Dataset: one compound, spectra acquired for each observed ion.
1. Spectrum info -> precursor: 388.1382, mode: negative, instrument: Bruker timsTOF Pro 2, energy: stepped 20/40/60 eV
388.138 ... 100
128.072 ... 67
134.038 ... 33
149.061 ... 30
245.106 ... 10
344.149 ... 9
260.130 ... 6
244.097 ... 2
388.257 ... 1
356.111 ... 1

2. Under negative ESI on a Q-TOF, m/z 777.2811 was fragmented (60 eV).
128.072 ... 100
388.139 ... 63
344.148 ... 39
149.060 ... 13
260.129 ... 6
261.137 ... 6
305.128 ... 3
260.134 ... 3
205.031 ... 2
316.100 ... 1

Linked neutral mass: 389.1455 from 388.1382 as [M-H]-, 389.1442 from 777.2811 as [2M-H]-
- Write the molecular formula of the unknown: C18H22F3NO5
- Peak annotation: from the [M-H]- precursor, 344.149 C17H21F3NO3-, 245.106 C14H15NO3-, 149.061 C9H9O2-, 134.038 C8H6O2-, 128.072 C6H10NO2-
- Structure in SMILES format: COc1cc(CCC(=O)N2CCCC(C(=O)O)C2)ccc1OCC(F)(F)F
